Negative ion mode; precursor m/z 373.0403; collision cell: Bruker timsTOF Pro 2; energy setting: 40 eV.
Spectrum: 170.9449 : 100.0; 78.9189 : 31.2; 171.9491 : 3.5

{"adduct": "[M+HCOO]-", "diagnostic_ions": "78.9189 = bromide", "formula": "C13H17BrN2O3", "rdbe": "6", "smiles": "CC(=O)NCCNC(=O)CCOc1cccc(Br)c1", "name": "3-(3-bromophenoxy)-N-(2-acetamidoethyl)propanamide"}
